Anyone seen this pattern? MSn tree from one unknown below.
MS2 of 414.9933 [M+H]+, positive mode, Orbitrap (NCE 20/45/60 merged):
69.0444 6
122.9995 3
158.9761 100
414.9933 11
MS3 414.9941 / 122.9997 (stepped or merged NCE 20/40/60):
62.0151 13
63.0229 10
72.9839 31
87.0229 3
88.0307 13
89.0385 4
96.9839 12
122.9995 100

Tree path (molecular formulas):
C18H15Cl4N2O+, minus C11H11Cl3N2O gives C7H4Cl+
Q: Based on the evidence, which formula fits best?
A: C18H14Cl4N2O
Q: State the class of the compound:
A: Benzenoids > Benzene and substituted derivatives > Benzylethers
Q: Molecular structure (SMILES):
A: Clc1ccc(COC(Cn2ccnc2)c2ccc(Cl)cc2Cl)c(Cl)c1
Q: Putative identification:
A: Miconazole
